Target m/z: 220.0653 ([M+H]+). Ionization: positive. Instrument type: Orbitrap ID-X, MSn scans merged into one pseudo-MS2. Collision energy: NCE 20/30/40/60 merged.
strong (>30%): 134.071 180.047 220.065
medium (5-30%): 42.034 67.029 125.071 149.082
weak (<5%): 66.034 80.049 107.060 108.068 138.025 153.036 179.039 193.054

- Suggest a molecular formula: C9H9N5S
- Annotation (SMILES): Cc1cc(C)n2nc(SCC#N)nc2n1
